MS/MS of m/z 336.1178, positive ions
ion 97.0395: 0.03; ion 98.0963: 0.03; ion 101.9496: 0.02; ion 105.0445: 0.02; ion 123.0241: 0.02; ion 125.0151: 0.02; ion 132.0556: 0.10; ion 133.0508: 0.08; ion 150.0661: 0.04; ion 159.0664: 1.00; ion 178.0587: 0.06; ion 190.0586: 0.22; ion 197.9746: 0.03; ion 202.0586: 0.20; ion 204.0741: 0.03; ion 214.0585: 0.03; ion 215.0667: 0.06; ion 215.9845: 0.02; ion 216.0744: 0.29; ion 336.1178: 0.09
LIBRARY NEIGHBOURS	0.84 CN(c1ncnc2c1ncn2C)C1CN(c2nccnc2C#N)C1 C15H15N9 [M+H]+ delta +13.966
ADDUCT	[M+H]+
FORMULA	C14H12F3N7
FRAGMENTS	216.0744 C9H9F3N3+; 204.0741 C8H9F3N3+; 202.0586 C8H7F3N3+; 190.0586 C7H7F3N3+; 178.0587 C6H7F3N3+; 159.0664 C8H7N4+; 133.0508 C6H5N4+; 132.0556 C7H6N3+
GROUPS	nitrile, pyrimidine, trifluoromethyl
SMILES	N(C)(c1nccc(C(F)(F)F)n1)C1CN(c2nccnc2C#N)C1
INSTRUMENT	Orbitrap ID-X
COLLISION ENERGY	45% (normalized)
